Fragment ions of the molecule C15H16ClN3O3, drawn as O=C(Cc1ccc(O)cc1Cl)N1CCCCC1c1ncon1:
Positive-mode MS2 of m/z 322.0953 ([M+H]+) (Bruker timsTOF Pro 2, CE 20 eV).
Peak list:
84.081 | 455 [C5H10N+]
141.011 | 180 [C7H6ClO+]
154.098 | 999 [C7H12N3O+]
252.079 | 94 [C13H15ClNO2+]
322.096 | 176 [C15H17ClN3O3+]
